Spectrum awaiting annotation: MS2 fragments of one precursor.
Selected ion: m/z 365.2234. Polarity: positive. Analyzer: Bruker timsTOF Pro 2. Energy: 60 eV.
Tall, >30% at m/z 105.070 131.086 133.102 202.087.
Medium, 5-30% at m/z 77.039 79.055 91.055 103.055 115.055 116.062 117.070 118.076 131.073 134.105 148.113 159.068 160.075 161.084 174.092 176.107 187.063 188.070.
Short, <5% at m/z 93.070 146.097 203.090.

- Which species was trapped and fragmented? [M+H]+
- Proposed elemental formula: C23H28N2O2
- Can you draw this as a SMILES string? Cc1ccc(C)c(C(C)N(C)C(=O)c2ccc3c(c2)C(C)(C)C(=O)N3C)c1
